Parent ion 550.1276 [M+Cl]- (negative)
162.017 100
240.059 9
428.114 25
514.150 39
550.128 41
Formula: C27H25ClF3N3O2
Rdbe: 15
Class: Phenylpropanoids and polyketides > Stilbenes
Smiles: N(C(=O)C(C)(C)Oc1ccc(C(F)(F)F)cn1)C(C)C(Cc1ccc(Cl)cc1)c1cccc(C#N)c1
Instrument: Orbitrap ID-X
Collision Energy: NCE 20
